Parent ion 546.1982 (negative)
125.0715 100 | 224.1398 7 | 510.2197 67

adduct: [M+Cl]-
formula: C23H37N5O4S2
precursor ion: C23H37ClN5O4S2-
neutral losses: ClH (hydrogen chloride) to 510.2197
class: Benzene and substituted derivatives
groups: amide; secondary amine; sulfonamide; thioether; benzene ring
name: Litronesib
smiles: CCNCCS(=O)(=O)NCC1(c2ccccc2)SC(NC(=O)C(C)(C)C)=NN1C(=O)C(C)(C)C
instrument: Orbitrap ID-X, MSn scans merged into one pseudo-MS2
collision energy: NCE 15/20/40/60 merged
